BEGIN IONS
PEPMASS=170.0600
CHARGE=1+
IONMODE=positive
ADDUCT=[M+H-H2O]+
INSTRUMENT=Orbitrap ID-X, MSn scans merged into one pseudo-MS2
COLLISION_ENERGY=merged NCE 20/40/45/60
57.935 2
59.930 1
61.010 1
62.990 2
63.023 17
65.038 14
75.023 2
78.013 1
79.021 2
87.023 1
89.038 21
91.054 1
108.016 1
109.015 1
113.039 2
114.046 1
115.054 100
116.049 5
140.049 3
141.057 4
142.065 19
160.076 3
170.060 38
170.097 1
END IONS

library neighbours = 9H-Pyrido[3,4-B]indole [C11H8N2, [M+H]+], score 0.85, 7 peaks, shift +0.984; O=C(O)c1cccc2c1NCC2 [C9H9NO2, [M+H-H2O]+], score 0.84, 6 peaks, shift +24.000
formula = C11H9NO2
groups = carboxylic acid, benzene ring, pyridine
smiles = Cc1ccc2cccc(C(=O)O)c2n1
